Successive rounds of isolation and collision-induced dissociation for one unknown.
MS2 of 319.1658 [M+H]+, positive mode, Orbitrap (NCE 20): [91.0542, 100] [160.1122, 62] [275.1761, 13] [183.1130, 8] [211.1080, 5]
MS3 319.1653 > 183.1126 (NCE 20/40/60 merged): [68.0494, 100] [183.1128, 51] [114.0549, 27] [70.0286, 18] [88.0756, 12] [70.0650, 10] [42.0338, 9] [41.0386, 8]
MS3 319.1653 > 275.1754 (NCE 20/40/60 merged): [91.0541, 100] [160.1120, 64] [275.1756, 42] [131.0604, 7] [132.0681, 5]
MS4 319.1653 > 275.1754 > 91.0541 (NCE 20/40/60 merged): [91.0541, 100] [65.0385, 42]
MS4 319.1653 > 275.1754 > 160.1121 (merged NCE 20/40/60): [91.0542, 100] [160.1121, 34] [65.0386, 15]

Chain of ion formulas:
C17H23N2O4+ -(C8H8O2)-> C9H15N2O2+
C17H23N2O4+ -(CO2)-> C16H23N2O2+ -(C9H16N2O2)-> C7H7+
C17H23N2O4+ -(CO2)-> C16H23N2O2+ -(C5H9NO2)-> C11H14N+
Question: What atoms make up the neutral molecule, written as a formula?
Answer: C17H22N2O4
Question: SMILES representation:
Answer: O=C(C1CCCN1C(=O)OCc1ccccc1)N1CCOCC1
